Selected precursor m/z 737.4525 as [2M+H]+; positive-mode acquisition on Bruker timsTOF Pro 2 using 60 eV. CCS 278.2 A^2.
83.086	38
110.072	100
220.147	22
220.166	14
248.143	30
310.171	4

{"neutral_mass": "368.2212", "formula": "C21H28N4O2", "fragments": "110.072 C5H8N3+, 83.086 C6H11+", "smiles": "Cc1ccc(CNC(=O)C(Cc2c[nH]cn2)NC(=O)C2CCCCC2)cc1"}
